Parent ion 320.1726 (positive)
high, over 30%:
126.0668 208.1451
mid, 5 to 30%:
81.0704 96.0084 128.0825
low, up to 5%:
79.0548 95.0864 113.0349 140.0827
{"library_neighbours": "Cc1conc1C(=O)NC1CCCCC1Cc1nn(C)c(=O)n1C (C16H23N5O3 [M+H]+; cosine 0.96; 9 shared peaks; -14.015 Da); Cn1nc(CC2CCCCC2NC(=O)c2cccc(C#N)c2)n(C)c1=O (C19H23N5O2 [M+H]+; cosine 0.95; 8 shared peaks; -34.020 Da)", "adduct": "[M+H]+", "formula": "C15H21N5O3", "smiles": "Cn1nc(CC2CCCCC2NC(=O)c2cocn2)n(C)c1=O", "instrument": "Bruker timsTOF Pro 2", "collision_energy": "40 eV", "ccs": "174.9"}
